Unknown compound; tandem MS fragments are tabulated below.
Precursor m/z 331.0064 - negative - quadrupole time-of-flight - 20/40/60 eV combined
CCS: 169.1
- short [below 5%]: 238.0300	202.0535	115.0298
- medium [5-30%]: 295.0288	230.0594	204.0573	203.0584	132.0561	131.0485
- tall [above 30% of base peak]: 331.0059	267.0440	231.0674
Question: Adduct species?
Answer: [M-H]-
Question: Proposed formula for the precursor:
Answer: C14H8ClN4O2S-
Question: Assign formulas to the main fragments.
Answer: 295.0288 C14H7N4O2S-, 132.0561 C7H6N3-, 115.0298 C7H3N2-
Question: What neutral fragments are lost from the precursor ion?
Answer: ClH (hydrogen chloride) to 295.0288
Question: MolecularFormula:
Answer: C14H9ClN4O2S
Question: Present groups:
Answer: aniline nitrogen; nitrile; sulfonamide; benzene ring; pyrazole; aryl chloride
Question: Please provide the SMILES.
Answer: N#Cc1ccc(S(=O)(=O)Nc2cccc3[nH]ncc23)c(Cl)c1
